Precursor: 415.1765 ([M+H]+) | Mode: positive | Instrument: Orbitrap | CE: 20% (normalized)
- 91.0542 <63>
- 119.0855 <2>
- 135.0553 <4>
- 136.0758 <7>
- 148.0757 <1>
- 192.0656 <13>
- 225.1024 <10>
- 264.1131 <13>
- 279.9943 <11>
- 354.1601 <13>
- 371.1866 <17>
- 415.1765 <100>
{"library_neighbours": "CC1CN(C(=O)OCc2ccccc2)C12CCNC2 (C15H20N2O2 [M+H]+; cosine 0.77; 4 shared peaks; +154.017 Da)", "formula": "C24H22N4O3", "fragments": "371.1866 C23H23N4O+, 264.1131 C16H14N3O+, 192.0656 C10H10NO3+, 136.0758 C8H10NO+, 91.0542 C7H7+", "neutral_losses": "CO2 (carbon dioxide) to 371.1866", "diagnostic_ions": "91.0542 = benzyl/tropylium", "smiles": "CC(NC(=O)OCc1ccccc1)c1ccc(C(=O)Nc2ccnc3[nH]ccc23)cc1"}
